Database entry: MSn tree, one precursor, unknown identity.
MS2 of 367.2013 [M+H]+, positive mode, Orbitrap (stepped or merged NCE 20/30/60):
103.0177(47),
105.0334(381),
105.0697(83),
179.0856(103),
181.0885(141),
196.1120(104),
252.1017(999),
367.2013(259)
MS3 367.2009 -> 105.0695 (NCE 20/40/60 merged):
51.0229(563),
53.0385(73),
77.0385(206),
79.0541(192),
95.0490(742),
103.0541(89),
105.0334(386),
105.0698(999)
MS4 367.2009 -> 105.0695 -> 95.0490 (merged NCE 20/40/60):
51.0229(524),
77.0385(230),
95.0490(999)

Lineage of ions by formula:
C22H27N2O3+ -(C14H18N2O3)-> C8H9+
formula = C22H26N2O3
smiles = COCC1CCN(C(=O)c2ccc(C(=O)NCc3cccc(C)c3)cc2)C1
